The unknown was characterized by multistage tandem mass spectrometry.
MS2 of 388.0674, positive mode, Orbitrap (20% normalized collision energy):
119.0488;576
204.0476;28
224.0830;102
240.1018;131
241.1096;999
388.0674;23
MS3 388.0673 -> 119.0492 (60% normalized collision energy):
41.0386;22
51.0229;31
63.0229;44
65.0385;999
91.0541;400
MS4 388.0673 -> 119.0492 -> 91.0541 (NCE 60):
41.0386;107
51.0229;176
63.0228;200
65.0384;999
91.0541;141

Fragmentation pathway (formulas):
C19H18NO4S2+ -(C11H11NO3S2)-> C8H7O+ -(CO)-> C7H7+
{"adduct": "[M+H]+", "formula": "C19H17NO4S2", "smiles": "COc1ccc(N(C(=O)c2ccccc2C)S(=O)(=O)c2cccs2)cc1"}
